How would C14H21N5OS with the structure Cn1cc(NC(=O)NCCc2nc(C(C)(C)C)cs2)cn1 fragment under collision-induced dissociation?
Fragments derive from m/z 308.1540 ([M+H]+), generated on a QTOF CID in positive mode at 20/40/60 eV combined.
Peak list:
Mass|I [%]|assignment
98.072|4|C4H8N3+
112.022|4|C5H6NS+
124.051|12|C5H6N3O+
138.038|6|C7H8NS+
140.053|6|C7H10NS+
141.061|5|C7H11NS+
152.053|26|C8H10NS+
153.061|29|C8H11NS+
155.077|5|C8H13NS+
156.084|15|C8H14NS+
168.084|100|C9H14NS+
185.111|21|C9H17N2S+
211.090|72|C10H15N2OS+
308.154|17|C14H22N5OS+
CCS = 177.4
